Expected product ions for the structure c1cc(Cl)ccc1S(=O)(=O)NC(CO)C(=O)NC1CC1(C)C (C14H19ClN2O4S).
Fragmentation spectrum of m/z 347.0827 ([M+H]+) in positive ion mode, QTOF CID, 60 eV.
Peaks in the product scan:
strong (>30%): 111.000
medium (5-30%): 75.023 86.097 139.006
weak (<5%): 74.015 158.967 174.962
